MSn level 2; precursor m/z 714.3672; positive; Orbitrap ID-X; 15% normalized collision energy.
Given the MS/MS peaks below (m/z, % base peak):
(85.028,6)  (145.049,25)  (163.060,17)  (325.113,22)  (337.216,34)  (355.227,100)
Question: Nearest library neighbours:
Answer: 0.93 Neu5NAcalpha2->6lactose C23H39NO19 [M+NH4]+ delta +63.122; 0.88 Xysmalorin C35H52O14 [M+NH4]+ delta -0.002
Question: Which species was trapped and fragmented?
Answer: [M+NH4]+
Question: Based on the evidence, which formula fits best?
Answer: C35H52O14
Question: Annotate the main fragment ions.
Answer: 355.227 C23H31O3+; 337.216 C23H29O2+; 325.113 C12H21O10+; 163.060 C6H11O5+; 145.049 C6H9O4+; 85.028 C4H5O2+
Question: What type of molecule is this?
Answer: Steroidal glycosides
Question: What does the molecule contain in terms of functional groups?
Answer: lactone; alcohol; glycoside; steroid-type tetracycle
Question: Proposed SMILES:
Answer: CC12CCC(OC3OC(CO)C(O)C(OC4OC(CO)C(O)C(O)C4O)C3O)CC1=CCC1C2CCC2(C)C(=C3COC(=O)C3)CCC12O
